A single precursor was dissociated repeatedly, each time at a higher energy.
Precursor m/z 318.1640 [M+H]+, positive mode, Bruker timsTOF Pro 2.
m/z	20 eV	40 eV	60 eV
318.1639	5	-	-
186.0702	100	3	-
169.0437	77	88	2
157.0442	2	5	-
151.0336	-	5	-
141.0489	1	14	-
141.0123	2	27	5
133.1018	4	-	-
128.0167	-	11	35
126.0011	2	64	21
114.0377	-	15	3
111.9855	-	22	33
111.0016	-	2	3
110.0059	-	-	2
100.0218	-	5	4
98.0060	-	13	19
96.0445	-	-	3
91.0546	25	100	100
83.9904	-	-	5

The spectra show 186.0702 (C7H12N3OS+) as the strongest signal at low energy, with 91.0546 (C7H7+) taking its place at high energy.
{"fragments": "186.0702 C7H12N3OS+; 169.0437 C7H9N2OS+; 141.0489 C6H9N2S+; 141.0123 C5H5N2OS+; 128.0167 C5H6NOS+; 126.0011 C5H4NOS+; 111.9855 C4H2NOS+; 98.0060 C4H4NS+", "formula": "C17H23N3OS", "smiles": "CCC(Cc1ccccc1)N(CC)C(=O)c1csc(CN)n1"}
